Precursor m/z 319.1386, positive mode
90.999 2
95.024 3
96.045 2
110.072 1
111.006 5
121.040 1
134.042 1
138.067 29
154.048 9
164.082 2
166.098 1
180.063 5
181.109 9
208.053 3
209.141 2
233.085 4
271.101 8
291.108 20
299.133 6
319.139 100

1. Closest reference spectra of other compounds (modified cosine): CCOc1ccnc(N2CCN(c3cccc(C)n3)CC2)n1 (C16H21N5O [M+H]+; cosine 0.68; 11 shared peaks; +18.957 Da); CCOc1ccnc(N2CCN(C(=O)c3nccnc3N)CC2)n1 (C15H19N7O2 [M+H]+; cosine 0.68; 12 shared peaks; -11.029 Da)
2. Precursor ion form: [M+H]+
3. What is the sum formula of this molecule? C13H17F3N4O2
4. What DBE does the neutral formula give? 6
5. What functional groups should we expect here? amide; piperazine; pyrimidine; trifluoromethyl
6. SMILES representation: C1CN(C(=O)CC(F)(F)F)CCN1c1nccc(OCC)n1
7. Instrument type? Bruker timsTOF Pro 2
8. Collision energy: stepped 20/40/60 eV
9. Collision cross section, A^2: 167.1
